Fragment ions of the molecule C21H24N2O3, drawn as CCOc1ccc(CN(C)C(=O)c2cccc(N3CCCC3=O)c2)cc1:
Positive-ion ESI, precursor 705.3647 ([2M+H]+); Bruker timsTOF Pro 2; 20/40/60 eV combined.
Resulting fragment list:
107.0496: 0.22 <C7H7O+>
135.0812: 1.00 <C9H11O+>
188.0715: 0.16 <C11H10NO2+>
231.1135: 0.19 <C13H15N2O2+>
353.1868: 0.95 <C21H25N2O3+>
Collision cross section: 270.8
